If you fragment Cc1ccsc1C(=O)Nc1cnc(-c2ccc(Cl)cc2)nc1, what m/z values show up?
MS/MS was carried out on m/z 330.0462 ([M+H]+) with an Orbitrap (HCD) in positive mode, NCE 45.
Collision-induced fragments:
125.0054 999 C6H5OS+
179.0370 28
206.0480 127 C10H9ClN3+
207.0321 125
232.0274 456 C11H7ClN3O+
330.0463 141 C16H13ClN3OS+
